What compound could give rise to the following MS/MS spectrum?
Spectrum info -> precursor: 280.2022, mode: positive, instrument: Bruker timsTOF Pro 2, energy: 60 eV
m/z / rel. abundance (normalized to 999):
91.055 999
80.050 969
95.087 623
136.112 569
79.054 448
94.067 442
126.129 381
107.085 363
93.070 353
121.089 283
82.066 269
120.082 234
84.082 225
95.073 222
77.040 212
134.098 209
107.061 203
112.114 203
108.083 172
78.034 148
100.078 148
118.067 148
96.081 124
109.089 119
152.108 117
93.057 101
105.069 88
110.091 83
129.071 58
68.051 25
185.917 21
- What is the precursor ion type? [M+H]+
- So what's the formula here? C15H25N3O2
- SMILES: CCc1noc(C)c1NC(=O)CC(C)C1CCNCC1
- What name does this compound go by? N-(3-ethyl-5-methyl-1,2-oxazol-4-yl)-3-(piperidin-4-yl)butanamide
